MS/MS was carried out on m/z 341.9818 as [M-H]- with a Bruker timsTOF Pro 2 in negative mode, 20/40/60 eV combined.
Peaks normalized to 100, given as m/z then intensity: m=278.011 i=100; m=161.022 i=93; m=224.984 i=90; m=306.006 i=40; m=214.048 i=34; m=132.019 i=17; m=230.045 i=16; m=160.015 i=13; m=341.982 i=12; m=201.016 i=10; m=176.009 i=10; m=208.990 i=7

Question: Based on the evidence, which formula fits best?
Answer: C11H9ClF3NO4S
Question: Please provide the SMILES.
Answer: O=C(O)C1CCN1S(=O)(=O)c1cc(C(F)(F)F)ccc1Cl
